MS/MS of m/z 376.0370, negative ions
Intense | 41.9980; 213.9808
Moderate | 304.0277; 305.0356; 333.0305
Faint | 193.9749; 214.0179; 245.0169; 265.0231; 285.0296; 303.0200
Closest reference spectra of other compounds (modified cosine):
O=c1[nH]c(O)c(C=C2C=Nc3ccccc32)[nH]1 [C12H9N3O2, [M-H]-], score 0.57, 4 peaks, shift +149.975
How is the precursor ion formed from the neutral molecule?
[M-H]-
What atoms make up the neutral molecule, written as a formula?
C17H10F3N3O2S
Assign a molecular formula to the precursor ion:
C17H9F3N3O2S-
Which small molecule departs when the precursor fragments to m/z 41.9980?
C16H9F3N2OS
Any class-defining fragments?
41.9980 = cyanate
Please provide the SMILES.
c1(C(F)(F)F)cc(Cc2ccccc2)nc2sc3c(=O)[nH]c(=O)[nH]c3c12
So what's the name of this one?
7-benzyl-9-(trifluoromethyl)pyrido[3',2':4,5]thieno[3,2-d]pyrimidine-2,4-diol
MS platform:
Orbitrap ID-X
Which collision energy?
NCE 60%
